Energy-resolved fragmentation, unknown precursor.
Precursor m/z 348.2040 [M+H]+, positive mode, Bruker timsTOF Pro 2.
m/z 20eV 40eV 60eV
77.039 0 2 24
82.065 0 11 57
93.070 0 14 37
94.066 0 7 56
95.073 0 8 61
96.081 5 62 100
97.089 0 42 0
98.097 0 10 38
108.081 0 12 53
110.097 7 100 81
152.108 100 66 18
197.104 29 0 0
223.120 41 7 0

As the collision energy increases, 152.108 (C9H14NO+) gives way to 96.081 (C6H10N+) as the dominant ion.
Candidate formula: C17H25N5O3
Identify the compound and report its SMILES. COC(=O)c1cn(C2CCN(C(C)c3ncc(C(C)(C)C)o3)C2)nn1
What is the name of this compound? methyl 1-{1-[1-(5-tert-butyl-1,3-oxazol-2-yl)ethyl]pyrrolidin-3-yl}-1H-1,2,3-triazole-4-carboxylate
